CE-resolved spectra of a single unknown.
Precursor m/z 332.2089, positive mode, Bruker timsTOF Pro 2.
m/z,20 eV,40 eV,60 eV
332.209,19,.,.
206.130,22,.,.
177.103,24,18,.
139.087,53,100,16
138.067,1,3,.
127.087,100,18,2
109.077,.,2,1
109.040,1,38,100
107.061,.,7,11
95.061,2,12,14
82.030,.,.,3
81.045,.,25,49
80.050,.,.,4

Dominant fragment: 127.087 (C6H11N2O+) at low energy, 109.040 (C5H5N2O+) at high energy.
ADDUCT	[M+H]+
FRAGMENTS	206.130 C11H16N3O+, 177.103 C10H13N2O+, 139.087 C7H11N2O+, 127.087 C6H11N2O+, 109.040 C5H5N2O+, 107.061 C6H7N2+, 95.061 C5H7N2+, 81.045 C4H5N2+
FORMULA	C17H25N5O2
SMILES	COCCn1cc(CNC(=O)c2cnn(C3CCCC3)c2C)cn1
